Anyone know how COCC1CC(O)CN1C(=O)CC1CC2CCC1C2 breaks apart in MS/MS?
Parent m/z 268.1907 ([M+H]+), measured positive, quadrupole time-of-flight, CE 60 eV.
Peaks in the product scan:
m=67.054 h=27 C5H7+ / m=70.028 h=13 C3H4NO+
m=72.081 h=5 C4H10N+ / m=77.039 h=7 C6H5+
m=79.054 h=11 C6H7+ / m=80.050 h=15 C5H6N+
m=81.070 h=7 C6H9+ / m=82.065 h=33 C5H8N+
m=83.049 h=9 C5H7O+ / m=91.055 h=7 C7H7+
m=93.071 h=28 C7H9+ / m=94.078 h=7 C7H10+
m=95.086 h=100 C7H11+ / m=100.076 h=35 C5H10NO+
m=109.100 h=13 C8H13+
